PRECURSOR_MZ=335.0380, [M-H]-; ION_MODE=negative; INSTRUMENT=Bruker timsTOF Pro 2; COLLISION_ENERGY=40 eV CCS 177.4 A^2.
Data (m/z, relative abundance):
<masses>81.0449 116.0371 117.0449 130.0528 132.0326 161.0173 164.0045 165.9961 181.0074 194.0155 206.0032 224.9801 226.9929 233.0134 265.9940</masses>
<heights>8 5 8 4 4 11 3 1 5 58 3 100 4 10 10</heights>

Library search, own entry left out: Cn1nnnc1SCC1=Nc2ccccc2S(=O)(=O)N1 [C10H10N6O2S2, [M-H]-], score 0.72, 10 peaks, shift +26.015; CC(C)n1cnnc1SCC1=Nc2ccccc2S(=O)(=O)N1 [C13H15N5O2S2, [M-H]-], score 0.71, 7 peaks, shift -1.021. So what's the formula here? C12H12N6O2S2. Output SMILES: C=CCn1nnnc1SCC1=Nc2ccccc2S(=O)(=O)N1.
